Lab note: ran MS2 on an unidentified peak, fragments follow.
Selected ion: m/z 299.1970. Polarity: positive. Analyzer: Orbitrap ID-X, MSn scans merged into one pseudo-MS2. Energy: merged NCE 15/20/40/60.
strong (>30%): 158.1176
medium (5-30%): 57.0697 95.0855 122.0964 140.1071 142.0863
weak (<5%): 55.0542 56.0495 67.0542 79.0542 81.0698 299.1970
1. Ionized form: [M+H]+
2. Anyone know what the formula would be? C15H26N2O4
3. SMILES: CC(C)(C)C(=O)NCC(=O)N1CCC(CCC(=O)O)CC1
